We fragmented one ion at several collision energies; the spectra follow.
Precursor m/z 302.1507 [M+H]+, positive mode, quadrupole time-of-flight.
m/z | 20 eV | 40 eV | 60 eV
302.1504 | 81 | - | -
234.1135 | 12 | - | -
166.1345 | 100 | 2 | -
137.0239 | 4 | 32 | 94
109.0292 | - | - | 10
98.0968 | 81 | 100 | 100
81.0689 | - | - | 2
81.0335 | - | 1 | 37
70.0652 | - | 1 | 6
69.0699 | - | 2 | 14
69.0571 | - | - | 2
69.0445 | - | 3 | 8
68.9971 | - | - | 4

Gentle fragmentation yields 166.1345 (C9H16N3+) as the main ion, while stronger fragmentation makes 98.0968 (C6H12N+) the main ion.
formula: C16H19N3O3
smiles: c1c(O)ccc(C(=O)N2CCC(C)C(n3ccnc3)C2)c1O
name: 4-[3-(1H-imidazol-1-yl)-4-methylpiperidine-1-carbonyl]benzene-1,3-diol
